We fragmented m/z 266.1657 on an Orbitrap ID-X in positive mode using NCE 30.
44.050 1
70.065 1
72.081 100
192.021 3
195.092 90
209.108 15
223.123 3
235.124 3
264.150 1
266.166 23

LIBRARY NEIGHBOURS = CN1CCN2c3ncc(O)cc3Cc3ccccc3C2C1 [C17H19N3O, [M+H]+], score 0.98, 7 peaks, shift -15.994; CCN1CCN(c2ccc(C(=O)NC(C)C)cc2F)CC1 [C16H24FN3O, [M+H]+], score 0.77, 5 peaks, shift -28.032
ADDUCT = [M+H]+
FORMULA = C17H19N3
RDBE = 10
CLASS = Piperazinoazepines
SMILES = CN1CCN2c3ncccc3Cc3ccccc3C2C1
NAME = mirtazapine
